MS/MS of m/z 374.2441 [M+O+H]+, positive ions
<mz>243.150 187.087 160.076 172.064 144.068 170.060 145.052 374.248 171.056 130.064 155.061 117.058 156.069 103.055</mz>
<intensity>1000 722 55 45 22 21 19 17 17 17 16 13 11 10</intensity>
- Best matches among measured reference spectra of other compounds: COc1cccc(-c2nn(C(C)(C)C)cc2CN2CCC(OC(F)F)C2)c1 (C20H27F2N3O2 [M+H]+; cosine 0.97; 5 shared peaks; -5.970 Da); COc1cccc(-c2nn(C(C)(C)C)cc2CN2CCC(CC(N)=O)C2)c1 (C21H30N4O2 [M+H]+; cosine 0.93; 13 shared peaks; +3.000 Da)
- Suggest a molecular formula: C21H31N3O2
- Composition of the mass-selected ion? C21H32N3O3+
- SMILES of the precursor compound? COc1cccc(-c2nn(C(C)(C)C)cc2CN2CC(C)C(CO)C2)c1
- Instrument: Bruker timsTOF Pro 2
- Energy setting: 20/40/60 eV combined
- CCS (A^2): 194.2
